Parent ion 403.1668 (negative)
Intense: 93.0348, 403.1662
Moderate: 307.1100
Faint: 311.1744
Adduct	[M-H]-
Formula	C24H24N2O4
Fragments	307.1100 C18H15N2O3-; 93.0348 C6H5O-
Smiles	O=C(NCc1ccc(COc2ccccc2)cc1)C1CCCN1C(=O)c1ccco1
Instrument	Bruker timsTOF Pro 2
Collision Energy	stepped 20/40/60 eV
Ccs	207.2
